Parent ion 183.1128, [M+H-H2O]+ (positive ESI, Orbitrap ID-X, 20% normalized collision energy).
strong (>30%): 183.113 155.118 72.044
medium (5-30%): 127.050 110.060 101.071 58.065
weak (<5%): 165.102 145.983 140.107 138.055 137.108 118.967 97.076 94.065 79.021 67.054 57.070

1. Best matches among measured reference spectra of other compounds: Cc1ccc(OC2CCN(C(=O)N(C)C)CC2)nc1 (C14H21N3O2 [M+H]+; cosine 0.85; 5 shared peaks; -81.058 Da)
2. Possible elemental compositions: C9H16N2O3 (0.0 ppm)
3. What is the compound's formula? C9H16N2O3
4. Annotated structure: CN(C)C(=O)N1CCCC(C(=O)O)C1
5. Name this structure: 1-(dimethylcarbamoyl)piperidine-3-carboxylic acid
